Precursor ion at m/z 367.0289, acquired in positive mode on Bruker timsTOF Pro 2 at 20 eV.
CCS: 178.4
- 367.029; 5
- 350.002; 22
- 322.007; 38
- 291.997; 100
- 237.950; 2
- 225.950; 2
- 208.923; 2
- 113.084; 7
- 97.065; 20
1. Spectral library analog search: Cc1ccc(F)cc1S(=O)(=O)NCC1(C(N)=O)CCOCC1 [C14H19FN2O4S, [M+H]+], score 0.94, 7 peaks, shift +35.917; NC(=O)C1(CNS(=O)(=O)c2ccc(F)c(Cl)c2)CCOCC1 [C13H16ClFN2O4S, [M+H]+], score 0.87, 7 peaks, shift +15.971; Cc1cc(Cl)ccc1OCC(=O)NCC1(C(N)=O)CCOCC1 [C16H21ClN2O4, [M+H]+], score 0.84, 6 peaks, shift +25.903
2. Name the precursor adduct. [M+H]+
3. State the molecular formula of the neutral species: C13H16Cl2N2O4S
4. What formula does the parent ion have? C13H17Cl2N2O4S+
5. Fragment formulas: 350.002 C13H14Cl2NO4S+, 322.007 C12H14Cl2NO3S+, 291.997 C11H12Cl2NO2S+, 113.084 C6H11NO+, 97.065 C6H9O+
6. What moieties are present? amide, sulfonamide, benzene ring, aryl chloride
7. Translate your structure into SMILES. NC(=O)C1(CNS(=O)(=O)c2ccc(Cl)cc2Cl)CCOCC1
